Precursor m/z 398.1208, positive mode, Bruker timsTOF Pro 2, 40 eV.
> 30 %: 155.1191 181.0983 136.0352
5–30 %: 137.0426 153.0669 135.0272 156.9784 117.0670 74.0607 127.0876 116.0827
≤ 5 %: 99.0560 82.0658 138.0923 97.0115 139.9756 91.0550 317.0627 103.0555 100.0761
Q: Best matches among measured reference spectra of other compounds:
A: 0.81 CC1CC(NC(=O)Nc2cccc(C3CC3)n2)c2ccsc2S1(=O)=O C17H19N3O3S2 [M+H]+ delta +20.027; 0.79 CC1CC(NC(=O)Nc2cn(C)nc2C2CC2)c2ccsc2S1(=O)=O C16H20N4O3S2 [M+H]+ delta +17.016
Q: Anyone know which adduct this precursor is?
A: [M+H]+
Q: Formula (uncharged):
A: C17H23N3O4S2
Q: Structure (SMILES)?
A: CC1CC(NC(=O)N2CC(NC(=O)C3CCC3)C2)c2ccsc2S1(=O)=O
